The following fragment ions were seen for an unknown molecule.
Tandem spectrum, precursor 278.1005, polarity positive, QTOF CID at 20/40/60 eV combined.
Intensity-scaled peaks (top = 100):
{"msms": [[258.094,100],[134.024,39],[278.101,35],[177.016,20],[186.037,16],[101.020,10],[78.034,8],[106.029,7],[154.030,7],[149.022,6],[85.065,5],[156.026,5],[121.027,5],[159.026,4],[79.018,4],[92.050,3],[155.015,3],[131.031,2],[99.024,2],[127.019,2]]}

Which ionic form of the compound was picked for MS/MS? [M+H]+. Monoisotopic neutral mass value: 277.0926. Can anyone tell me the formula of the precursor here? C12H15F3NO3+. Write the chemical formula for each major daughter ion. 258.094 C12H14F2NO3+, 177.016 C7H4F3O2+, 154.030 C7H5FNO2+, 149.022 C6H4F3O+, 134.024 C7H4NO2+, 101.020 C5H3F2+, 85.065 C5H9O+, 78.034 C5H4N+. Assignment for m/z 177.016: C7H4F3O2+. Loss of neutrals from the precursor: FH (hydrogen fluoride) to 258.094. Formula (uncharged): C12H14F3NO3. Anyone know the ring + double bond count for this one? 5. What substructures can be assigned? amide; alcohol; furan; trifluoromethyl. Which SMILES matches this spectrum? Cc1cc(C(=O)N2CC(C)(CO)C2)c(C(F)(F)F)o1. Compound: {3-methyl-1-[5-methyl-2-(trifluoromethyl)furan-3-carbonyl]azetidin-3-yl}methanol.
